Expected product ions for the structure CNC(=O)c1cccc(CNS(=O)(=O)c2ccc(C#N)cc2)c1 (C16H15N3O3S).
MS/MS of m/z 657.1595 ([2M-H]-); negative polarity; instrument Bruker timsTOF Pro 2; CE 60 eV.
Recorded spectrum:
```
64.9700:31 HO2S-
102.0348:57 C7H4N-
104.0495:48 C7H6N-
117.0458:536 C7H5N2-
118.0285:65 C7H4NO-
134.0605:153 C8H8NO-
161.0715:253 C9H9N2O-
165.9970:53 C7H4NO2S-
178.0649:20
207.0933:465
264.1148:1000
```
CCS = 241.0
